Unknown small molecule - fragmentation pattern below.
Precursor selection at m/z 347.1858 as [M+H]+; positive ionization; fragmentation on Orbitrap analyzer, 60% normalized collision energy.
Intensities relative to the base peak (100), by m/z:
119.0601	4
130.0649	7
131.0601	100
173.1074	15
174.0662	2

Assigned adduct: [M+H]+. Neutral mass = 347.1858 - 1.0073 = 346.1785 Da.
Elemental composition C21H22N4O (-2.4 ppm, RDBE 13), picked from 22 formulas within 5 ppm.
Annotated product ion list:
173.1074 C11H13N2+, loss of C10H10N2O
131.0601 C8H7N2+, loss of C13H16N2O
130.0649 C9H8N+, loss of C12H15N3O; indolylmethyl (quinolinium)
119.0601 C7H7N2+, loss of C14H16N2O
Which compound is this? 2-(1H-INDOL-3-YL)-N-{[1-(PROPAN-2-YL)-1H-1,3-BENZODIAZOL-5-YL]METHYL}ACETAMIDE, C21H22N4O, SMILES CC(C)n1cnc2cc(CNC(=O)Cc3c[nH]c4ccccc34)ccc21.
